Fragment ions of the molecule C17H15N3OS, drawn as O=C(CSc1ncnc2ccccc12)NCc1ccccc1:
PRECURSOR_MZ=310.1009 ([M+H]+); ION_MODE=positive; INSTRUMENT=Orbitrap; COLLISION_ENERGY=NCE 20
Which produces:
Dominant, > 30 %: 203.027 [C10H7N2OS+]; 310.101 [C17H16N3OS+] | Intermediate, 5–30 %: 177.048 [C9H9N2S+] | Minor, ≤ 5 %: 91.054 [C7H7+]; 131.060 [C8H7N2+]
